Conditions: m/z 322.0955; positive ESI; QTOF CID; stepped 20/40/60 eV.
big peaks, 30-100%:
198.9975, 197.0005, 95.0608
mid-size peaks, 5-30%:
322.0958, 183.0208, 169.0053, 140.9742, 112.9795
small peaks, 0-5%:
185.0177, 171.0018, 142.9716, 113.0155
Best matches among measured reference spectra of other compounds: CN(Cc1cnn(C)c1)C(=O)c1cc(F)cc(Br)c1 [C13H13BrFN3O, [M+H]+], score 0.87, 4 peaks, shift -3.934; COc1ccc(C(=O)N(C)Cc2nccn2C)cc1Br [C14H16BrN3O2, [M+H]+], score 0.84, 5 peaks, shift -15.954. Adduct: [M+H]+. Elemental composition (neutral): C15H16ClN3O3. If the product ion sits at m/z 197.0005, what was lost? C6H11N3. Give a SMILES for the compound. CN(Cc1cnn(C)c1)C(=O)c1cc(Cl)c2c(c1)OCCO2.
